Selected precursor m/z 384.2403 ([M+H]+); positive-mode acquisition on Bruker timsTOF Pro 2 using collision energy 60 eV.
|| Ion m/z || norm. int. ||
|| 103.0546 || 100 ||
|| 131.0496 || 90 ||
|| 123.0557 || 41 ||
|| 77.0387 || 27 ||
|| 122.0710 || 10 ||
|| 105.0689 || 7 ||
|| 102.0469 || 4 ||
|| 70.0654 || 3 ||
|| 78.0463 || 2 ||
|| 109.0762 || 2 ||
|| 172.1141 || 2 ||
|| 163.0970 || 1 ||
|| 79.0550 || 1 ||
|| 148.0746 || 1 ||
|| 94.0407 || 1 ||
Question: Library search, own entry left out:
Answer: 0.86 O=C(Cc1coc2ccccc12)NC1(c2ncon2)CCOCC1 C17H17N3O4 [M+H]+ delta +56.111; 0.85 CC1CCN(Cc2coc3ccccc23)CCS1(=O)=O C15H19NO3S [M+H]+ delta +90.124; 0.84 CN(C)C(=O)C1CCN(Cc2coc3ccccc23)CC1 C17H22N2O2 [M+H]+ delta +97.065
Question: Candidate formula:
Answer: C21H29N5O2
Question: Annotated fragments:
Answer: 131.0496 C9H7O+, 123.0557 C6H7N2O+, 103.0546 C8H7+
Question: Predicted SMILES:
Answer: c1(C(=O)N2CCC(NC(=O)c3cc(CC)n[nH]3)C2)ccc(CCN(C)C)cc1
